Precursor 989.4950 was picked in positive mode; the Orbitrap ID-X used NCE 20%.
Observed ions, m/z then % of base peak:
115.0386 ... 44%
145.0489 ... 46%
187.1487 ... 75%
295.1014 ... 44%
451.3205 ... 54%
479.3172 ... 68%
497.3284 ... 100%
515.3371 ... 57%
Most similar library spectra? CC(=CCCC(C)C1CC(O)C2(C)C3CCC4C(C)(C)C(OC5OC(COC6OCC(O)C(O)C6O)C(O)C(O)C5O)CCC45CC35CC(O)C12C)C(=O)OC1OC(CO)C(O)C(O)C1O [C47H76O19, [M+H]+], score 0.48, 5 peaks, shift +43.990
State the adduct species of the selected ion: [M+H]+
Identify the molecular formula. C48H76O21
Degree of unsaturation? 11
How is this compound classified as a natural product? Terpenoids > Triterpenoids
Does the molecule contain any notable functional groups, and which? ester, alcohol, methoxy, glycoside
Structure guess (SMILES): COC(=O)C1(C)CCC2(C(=O)OC3OC(CO)C(O)C(O)C3O)CCC3(C)C(=CCC4C5(C)CC(O)C(OC6OCC(OC7OC(CO)C(O)C(O)C7O)C(O)C6O)C(C)(CO)C5CCC43C)C2C1
Compound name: Esculentoside H
